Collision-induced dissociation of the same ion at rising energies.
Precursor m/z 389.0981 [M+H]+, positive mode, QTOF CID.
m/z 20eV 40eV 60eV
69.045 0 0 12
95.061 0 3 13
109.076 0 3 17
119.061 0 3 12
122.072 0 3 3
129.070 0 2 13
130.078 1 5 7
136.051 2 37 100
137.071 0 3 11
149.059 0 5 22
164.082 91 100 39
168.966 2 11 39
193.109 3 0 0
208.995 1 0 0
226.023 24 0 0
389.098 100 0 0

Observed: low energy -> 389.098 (C18H22BrN4O+) base peak; high energy -> 136.051 (C6H6N3O+) base peak.
fragments	226.023 C10H13BrN+; 168.966 C7H6Br+; 164.082 C8H10N3O+; 149.059 C7H7N3O+; 136.051 C6H6N3O+; 129.070 C10H9+; 119.061 C7H7N2+; 109.076 C6H9N2+
formula	C18H21BrN4O
smiles	Cn1cc(NC(=O)N2CC(Cc3ccccc3Br)C2)c(C2CC2)n1
